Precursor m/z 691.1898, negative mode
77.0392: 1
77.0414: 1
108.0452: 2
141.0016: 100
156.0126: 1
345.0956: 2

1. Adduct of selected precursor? [2M-H]-
2. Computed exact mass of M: 346.0987
3. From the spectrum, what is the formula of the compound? C17H18N2O4S
4. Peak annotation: 141.0016 C6H5O2S-
5. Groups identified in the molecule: amide, phenol, sulfonamide, benzene ring, pyrrolidine
6. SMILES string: O=C(Nc1ccccc1O)C1CCCN1S(=O)(=O)c1ccccc1
7. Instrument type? Bruker timsTOF Pro 2
8. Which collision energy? 60 eV
9. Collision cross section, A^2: 241.2
